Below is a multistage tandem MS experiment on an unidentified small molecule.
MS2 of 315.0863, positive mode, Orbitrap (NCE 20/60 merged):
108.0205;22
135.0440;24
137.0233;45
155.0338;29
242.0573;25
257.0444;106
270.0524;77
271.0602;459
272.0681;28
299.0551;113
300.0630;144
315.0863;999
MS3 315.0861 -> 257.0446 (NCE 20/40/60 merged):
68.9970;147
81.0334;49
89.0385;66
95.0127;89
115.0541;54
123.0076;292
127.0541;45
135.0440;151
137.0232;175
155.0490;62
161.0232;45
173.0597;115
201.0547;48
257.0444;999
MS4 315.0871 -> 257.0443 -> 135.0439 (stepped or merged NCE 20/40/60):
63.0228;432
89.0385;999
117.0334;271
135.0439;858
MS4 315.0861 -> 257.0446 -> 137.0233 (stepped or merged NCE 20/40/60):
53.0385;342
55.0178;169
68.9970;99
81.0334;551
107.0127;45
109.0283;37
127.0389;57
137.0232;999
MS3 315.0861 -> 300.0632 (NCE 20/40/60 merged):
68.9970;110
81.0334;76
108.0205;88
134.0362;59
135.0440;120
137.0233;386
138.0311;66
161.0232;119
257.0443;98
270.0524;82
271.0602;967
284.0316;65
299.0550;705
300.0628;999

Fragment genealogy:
C17H15O6+ -(C3H6O)-> C14H9O5+
C17H15O6+ -(CH3)-> C16H12O6+
Question: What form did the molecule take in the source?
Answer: [M+H]+
Question: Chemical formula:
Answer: C17H14O6
Question: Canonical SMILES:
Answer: COc1cc(OC)c2c(=O)cc(-c3ccc(O)c(O)c3)oc2c1
Question: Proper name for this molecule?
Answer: 5,7-Dimethoxyluteolin
